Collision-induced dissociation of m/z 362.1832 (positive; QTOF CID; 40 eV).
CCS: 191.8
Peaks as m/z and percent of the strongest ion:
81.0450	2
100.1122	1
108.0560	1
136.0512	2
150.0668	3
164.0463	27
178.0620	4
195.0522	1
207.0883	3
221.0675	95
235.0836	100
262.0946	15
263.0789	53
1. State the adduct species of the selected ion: [M+H]+
2. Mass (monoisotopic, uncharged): 361.1750
3. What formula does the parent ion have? C17H24N5O4+
4. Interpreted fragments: 263.0789 C11H11N4O4+, 262.0946 C11H12N5O3+, 235.0836 C10H11N4O3+, 221.0675 C9H9N4O3+
5. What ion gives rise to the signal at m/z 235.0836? C10H11N4O3+
6. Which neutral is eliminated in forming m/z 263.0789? C6H13N
7. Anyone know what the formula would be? C17H23N5O4
8. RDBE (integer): 9
9. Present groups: amide, pyrimidine
10. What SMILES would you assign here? Cn1c(=O)c2nc(CCC(=O)NC3CCCCC3)c(=O)[nH]c2n(C)c1=O
